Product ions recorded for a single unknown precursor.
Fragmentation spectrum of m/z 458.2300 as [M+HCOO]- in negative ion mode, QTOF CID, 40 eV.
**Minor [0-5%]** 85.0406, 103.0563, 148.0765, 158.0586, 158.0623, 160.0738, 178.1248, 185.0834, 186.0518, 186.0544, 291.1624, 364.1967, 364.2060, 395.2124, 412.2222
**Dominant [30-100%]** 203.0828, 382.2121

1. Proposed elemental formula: C23H31N3O4
2. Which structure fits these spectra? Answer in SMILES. C12(C(=O)NC(Cc3ccccc3)C(=O)NC(CO)C(N)=O)CC3CC(CC(C3)C1)C2
3. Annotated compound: 2-[(adamantan-1-yl)formamido]-N-[(1S)-1-carbamoyl-2-hydroxyethyl]-3-phenylpropanamide
